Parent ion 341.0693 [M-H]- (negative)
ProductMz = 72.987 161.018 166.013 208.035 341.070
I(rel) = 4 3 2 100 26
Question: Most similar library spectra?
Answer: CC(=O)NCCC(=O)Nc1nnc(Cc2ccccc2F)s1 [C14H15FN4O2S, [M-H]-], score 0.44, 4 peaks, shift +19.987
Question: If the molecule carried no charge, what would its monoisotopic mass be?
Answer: 342.0762
Question: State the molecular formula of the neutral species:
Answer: C14H13F3N4OS
Question: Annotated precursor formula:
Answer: C14H12F3N4OS-
Question: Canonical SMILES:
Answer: O=C(Nc1nnc(Cc2ccccc2F)s1)NC1(C(F)F)CC1
Question: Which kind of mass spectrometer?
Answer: Bruker timsTOF Pro 2
Question: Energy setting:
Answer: stepped 20/40/60 eV
Question: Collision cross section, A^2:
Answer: 180.6
